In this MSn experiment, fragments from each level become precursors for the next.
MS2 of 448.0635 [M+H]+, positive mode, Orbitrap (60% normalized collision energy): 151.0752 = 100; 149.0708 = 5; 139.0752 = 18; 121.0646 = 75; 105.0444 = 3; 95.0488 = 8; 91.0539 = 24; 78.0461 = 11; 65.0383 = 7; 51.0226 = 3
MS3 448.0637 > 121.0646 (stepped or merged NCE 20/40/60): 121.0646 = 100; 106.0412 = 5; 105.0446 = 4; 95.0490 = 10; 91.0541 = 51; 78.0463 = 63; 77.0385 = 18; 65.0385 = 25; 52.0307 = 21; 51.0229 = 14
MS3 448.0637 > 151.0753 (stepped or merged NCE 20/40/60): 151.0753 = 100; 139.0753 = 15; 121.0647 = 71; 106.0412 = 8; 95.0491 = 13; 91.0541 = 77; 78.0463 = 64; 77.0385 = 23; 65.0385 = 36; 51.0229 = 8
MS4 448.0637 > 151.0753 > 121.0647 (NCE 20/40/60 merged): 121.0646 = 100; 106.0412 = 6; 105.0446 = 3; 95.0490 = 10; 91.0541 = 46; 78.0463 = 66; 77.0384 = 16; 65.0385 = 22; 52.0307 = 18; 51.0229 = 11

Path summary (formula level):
C19H18N3O6S2+ -(C11H9N3O5S2)-> C8H9O+
C19H18N3O6S2+ -(C10H7N3O4S2)-> C9H11O2+ -(CH2O)-> C8H9O+
Formula: C19H17N3O6S2
Smiles: o1c(=O)[nH]c2ccc(S(=O)(=O)N(Cc3ccc(OC)cc3OC)c3nccs3)cc12
